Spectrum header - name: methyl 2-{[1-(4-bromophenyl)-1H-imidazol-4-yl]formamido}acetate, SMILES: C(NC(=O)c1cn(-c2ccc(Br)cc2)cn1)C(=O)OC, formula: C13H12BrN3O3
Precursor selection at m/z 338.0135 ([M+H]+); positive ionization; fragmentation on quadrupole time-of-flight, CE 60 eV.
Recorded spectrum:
strong (>30%): 142.053 115.042 170.048 193.960
medium (5-30%): 248.966 154.949 181.960 102.034 143.037 114.033 104.049
weak (<5%): 166.950
